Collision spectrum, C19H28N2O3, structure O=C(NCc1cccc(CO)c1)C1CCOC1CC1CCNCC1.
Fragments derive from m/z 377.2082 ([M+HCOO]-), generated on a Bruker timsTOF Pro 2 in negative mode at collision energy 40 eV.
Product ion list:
301.1913 100 C18H25N2O2-
331.2018 58 C19H27N2O3-
162.0552 25 C9H8NO2-
160.0398 11
271.1832 11 C17H23N2O-
134.0608 10 C8H8NO-
132.0439 4 C8H6NO-
204.1029 4 C12H14NO2-
313.1967 3
190.0873 2 C11H12NO2-
CCS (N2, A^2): 200.2
